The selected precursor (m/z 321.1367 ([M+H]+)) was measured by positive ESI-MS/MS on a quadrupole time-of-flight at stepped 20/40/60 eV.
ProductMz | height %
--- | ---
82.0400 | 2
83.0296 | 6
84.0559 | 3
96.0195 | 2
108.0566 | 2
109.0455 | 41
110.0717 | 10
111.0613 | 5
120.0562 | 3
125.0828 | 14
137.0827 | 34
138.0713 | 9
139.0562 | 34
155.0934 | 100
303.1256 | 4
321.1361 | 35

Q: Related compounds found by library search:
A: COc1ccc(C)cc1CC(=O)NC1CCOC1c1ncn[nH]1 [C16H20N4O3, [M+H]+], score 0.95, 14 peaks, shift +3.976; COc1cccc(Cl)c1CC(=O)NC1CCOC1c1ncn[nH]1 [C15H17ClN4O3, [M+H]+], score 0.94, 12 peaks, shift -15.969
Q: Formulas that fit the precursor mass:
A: C15H17FN4O3 (+3.0 ppm), C13H19F3N4S (+3.7 ppm), C16H26Cl2O2 (-4.9 ppm), C14H21FO7 (+7.2 ppm), C9H22ClFN4O5 (+9.8 ppm); 50 CHNOPSFCl formulas within 10 ppm
Q: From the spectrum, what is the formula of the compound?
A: C15H17FN4O3
Q: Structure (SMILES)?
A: COc1ccc(F)cc1CC(=O)NC1CCOC1c1ncn[nH]1
